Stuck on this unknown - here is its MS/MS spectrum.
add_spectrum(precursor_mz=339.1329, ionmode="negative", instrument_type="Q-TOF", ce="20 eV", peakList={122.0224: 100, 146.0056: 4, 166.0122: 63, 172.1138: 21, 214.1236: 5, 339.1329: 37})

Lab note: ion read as [M-H]-, so M = 339.1329 + 1.0073 = 340.1402 Da.
The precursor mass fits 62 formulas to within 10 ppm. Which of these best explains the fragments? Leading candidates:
C17H19F3N2O2 +0.9 ppm, 100%
C12H17FN8O3 -1.7 ppm, 100%
C15H24N4OS2 +3.0 ppm, 100%
C13H21N6O3P -3.2 ppm, 100%
Equal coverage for C17H19F3N2O2 and C12H17FN8O3 in the MS/MS; the formula we report is C17H19F3N2O2 (+0.9 ppm, RDBE 8).
Subformula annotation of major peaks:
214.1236 C14H16NO-, loss of C3H2F3NO
166.0122 C5H3F3NO2-, loss of C12H15N
146.0056 C5H2F2NO2-, loss of C12H16FN
122.0224 C4H3F3N-, loss of C13H15NO2
Observed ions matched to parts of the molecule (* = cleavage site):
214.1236 *CC(=O)N1CC2(CCCC2)c2ccccc21
166.0122 *C(=O)CC(=O)NCC(F)(F)F
Compound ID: 3-{1',2'-dihydrospiro[cyclopentane-1,3'-indol]-1'-yl}-3-oxo-N-(2,2,2-trifluoroethyl)propanamide; molecular formula C17H19F3N2O2; SMILES O=C(CC(=O)N1CC2(CCCC2)c2ccccc21)NCC(F)(F)F
